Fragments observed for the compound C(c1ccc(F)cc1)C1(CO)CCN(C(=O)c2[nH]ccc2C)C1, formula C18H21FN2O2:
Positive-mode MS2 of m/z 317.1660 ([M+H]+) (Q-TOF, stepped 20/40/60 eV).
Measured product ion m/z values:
mz 80.050 intensity 6
mz 82.065 intensity 6
mz 108.045 intensity 37
mz 109.045 intensity 72
mz 123.061 intensity 5
mz 127.055 intensity 5
mz 133.045 intensity 5
mz 135.061 intensity 4
mz 146.053 intensity 6
mz 147.061 intensity 19
mz 160.068 intensity 5
mz 175.092 intensity 7
mz 192.119 intensity 13
mz 210.130 intensity 100
mz 236.108 intensity 9
mz 317.167 intensity 66
